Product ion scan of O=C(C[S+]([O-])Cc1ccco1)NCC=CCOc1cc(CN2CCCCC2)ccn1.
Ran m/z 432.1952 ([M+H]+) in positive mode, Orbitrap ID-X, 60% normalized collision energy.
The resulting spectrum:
data <- data.frame(m_z = c(53.038, 68.049, 70.065, 81.033, 83.036, 83.073, 84.080, 85.088, 96.044, 98.096, 110.060, 111.067, 137.120, 159.035, 161.083, 192.126, 193.133, 218.105),
  int = c(3, 4, 29, 39, 11, 3, 28, 4, 28, 100, 8, 29, 2, 5, 4, 20, 53, 3),
  ion = c("C4H5+", "C4H6N+", "C4H8N+", "C5H5O+", "C4H5NO+", "C5H9N+", "C5H10N+", "C5H11N+", "C5H6NO+", "C6H12N+", "C6H8NO+", "C6H9NO+", NA, "C6H9NO2S+", "C10H11NO+", "C11H16N2O+", "C11H17N2O+", "C12H14N2O2+"))
